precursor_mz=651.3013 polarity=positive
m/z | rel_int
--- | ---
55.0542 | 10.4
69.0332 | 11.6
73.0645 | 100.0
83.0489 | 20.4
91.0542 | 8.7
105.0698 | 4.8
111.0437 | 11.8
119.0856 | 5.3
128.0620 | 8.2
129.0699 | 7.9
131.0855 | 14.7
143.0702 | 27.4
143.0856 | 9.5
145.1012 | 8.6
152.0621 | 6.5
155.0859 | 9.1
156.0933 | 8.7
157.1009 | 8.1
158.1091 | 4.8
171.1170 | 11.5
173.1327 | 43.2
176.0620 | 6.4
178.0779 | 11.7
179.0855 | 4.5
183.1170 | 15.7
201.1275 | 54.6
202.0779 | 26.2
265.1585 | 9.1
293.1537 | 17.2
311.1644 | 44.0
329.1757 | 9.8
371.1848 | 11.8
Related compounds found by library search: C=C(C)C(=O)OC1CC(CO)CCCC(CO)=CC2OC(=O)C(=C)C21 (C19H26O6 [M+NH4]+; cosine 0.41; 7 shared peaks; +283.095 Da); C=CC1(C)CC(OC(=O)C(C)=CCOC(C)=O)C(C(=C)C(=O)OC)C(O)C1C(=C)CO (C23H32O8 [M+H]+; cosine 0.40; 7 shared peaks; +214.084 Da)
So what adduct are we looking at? [M+H]+
Calculate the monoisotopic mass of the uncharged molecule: 650.2938
What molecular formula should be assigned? C33H46O13
Annotated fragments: 371.1848 C22H27O5+, 143.0702 C7H11O3+, 131.0855 C10H11+, 111.0437 C6H7O2+, 83.0489 C5H7O+, 73.0645 C4H9O+, 69.0332 C4H5O+, 55.0542 C4H7+
Molecule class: Carboxylic acids and derivatives / Pentacarboxylic acids and derivatives
Molecular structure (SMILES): CCC(C)(OC(C)=O)C(=O)OC1C(OC(C)=O)CC2C(C)(C3CC4C=COC4O3)C(C)CC(OC(C)=O)C2(COC(C)=O)C12CO2
Compound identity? Clerodendrin b acetate
Instrument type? Orbitrap ID-X, MSn scans merged into one pseudo-MS2
CE: merged NCE 20/30/40/60
